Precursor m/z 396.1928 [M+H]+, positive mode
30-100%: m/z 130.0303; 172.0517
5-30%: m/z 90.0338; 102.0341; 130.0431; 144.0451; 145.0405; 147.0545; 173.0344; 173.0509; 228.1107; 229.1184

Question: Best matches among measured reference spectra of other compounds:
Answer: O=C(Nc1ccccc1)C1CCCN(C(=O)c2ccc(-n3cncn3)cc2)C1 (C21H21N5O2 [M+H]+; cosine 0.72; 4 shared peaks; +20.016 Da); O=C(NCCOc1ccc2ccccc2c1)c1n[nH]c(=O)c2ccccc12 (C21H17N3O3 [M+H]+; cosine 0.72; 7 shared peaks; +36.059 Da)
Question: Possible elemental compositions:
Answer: C22H25N3O4 (+2.6 ppm), C20H27F2N3OS (+3.1 ppm), C11H27F2N5O8 (+7.0 ppm), C19H35Cl2NOS (+9.8 ppm); 82 CHNOPSFCl formulas within 10 ppm
Question: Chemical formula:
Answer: C22H25N3O4
Question: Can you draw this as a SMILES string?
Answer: Cc1ccc(C2COCCN2C(=O)c2nn(CC(C)C)c(=O)c3ccccc23)o1
Question: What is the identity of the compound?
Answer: 4-[3-(5-methylfuran-2-yl)morpholine-4-carbonyl]-2-(2-methylpropyl)-1,2-dihydrophthalazin-1-one
Question: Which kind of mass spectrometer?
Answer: Bruker timsTOF Pro 2
Question: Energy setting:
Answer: 60 eV
Question: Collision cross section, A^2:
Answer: 210.1
